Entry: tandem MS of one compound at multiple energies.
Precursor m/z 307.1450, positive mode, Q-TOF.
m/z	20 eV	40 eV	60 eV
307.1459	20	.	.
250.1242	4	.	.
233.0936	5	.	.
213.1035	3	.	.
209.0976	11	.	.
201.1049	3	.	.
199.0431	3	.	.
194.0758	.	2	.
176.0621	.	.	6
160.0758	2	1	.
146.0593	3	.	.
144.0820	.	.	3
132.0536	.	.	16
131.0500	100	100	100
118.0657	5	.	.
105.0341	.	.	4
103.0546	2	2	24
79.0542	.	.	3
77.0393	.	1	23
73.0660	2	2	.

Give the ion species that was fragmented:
[M+H-H2O]+
Which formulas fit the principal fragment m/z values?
131.0500 C9H7O+, 103.0546 C8H7+, 77.0393 C6H5+
Proposed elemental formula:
C19H20N2O3
Deduced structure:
CN(Cc1cc2ccccc2o1)C(=O)NCc1ccccc1CO
